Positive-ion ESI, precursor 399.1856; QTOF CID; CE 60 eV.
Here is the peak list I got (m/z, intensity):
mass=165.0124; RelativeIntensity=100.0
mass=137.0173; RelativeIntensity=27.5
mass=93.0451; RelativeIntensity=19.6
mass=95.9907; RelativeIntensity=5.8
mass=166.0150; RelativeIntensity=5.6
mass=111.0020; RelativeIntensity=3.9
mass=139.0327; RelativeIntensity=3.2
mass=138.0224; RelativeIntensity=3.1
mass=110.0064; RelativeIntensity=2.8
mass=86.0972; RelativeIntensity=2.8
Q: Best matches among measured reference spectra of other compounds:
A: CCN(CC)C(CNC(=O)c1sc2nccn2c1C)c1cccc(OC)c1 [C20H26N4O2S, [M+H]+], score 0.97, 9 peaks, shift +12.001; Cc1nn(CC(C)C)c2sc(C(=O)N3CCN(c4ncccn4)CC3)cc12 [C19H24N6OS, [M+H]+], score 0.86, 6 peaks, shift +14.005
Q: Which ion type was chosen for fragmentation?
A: [M+H]+
Q: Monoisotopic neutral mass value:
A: 398.1776
Q: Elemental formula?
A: C21H26N4O2S
Q: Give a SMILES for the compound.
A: COc1ccccc1C(CNC(=O)c1sc2nccn2c1C)N1CCCCC1
Q: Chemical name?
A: N-[2-(2-methoxyphenyl)-2-(piperidin-1-yl)ethyl]-3-methylimidazo[2,1-b][1,3]thiazole-2-carboxamide
